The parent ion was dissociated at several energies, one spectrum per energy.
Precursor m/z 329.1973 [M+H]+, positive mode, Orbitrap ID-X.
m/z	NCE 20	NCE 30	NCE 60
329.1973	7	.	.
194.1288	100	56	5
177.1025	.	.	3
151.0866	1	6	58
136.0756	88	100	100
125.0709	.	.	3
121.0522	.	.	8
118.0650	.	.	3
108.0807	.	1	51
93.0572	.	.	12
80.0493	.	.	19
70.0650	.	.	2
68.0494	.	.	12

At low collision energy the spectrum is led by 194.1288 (C10H16N3O+); at high energy, 136.0756 (C8H10NO+) takes over.
Fragments: 194.1288 C10H16N3O+; 151.0866 C8H11N2O+; 136.0756 C8H10NO+; 108.0807 C7H10N+; 93.0572 C6H7N+; 80.0493 C5H6N+; 68.0494 C4H6N+
Formula: C18H24N4O2
Smiles: COc1ccnc(N2CCN(C(=O)c3cc[nH]c3C(C)C)CC2)c1
